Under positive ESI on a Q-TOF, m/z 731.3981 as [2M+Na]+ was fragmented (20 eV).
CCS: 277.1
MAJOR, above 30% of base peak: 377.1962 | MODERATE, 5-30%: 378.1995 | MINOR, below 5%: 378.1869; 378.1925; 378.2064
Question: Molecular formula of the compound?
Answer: C20H26N4O2
